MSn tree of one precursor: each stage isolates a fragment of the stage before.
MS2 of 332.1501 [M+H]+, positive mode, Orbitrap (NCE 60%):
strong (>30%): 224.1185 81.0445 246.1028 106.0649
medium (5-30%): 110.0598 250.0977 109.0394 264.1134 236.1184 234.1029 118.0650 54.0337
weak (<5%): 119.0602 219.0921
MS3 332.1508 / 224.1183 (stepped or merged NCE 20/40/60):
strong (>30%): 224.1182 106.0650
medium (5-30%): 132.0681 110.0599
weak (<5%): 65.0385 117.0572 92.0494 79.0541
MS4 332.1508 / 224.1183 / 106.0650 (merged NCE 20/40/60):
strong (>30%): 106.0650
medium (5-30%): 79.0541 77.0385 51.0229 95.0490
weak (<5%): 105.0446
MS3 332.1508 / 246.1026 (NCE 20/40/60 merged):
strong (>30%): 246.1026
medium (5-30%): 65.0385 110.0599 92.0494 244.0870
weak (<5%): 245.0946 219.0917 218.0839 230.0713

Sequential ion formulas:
C19H18N5O+, minus C5H4N2O gives C14H14N3+, minus C7H6N2 gives C7H8N+
C19H18N5O+, minus C3H6N2O gives C16H12N3+
What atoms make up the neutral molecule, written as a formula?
C19H17N5O
Annotation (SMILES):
Cc1cccn2cc(-c3ccccc3NC(=O)Cn3cccn3)nc12
